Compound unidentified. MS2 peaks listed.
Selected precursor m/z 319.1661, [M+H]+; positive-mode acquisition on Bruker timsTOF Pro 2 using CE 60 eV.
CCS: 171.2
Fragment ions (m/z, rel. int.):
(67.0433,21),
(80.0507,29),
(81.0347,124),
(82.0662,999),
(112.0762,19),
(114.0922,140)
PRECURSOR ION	C17H23N2O4+
FRAGMENTS	114.0922 C6H12NO+, 82.0662 C5H8N+, 81.0347 C5H5O+
FORMULA	C17H22N2O4
RDBE	8
SMILES	C1(OC)CC(C(=O)N(Cc2ccco2)Cc2ccco2)N(C)C1
